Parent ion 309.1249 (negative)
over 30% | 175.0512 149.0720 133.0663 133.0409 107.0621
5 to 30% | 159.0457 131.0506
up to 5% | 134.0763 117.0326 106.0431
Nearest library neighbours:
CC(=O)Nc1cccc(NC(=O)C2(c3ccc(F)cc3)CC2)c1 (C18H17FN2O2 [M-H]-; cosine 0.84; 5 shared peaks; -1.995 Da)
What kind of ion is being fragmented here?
[M-H]-
Anyone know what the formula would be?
C18H18N2O3
Note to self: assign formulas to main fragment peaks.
175.0512 C9H7N2O2-, 149.0720 C8H9N2O-, 133.0663 C9H9O-, 133.0409 C7H5N2O-, 107.0621 C6H7N2-
Equivalents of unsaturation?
11
Propose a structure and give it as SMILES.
CC(=O)Nc1cccc(NC(=O)C2CCOc3ccccc32)c1
Give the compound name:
N-(3-acetamidophenyl)-3,4-dihydro-2H-1-benzopyran-4-carboxamide
Instrument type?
Bruker timsTOF Pro 2
CE:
40 eV
Collision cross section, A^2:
178.9
